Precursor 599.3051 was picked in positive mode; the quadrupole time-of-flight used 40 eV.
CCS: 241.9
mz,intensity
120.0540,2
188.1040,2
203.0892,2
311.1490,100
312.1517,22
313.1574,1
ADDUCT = [2M+Na]+
FORMULA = C15H20N4O2
GROUPS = urea; benzene ring; pyrazole
SMILES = Cc1ccccc1OC(C)CNC(=O)Nc1ccn(C)n1
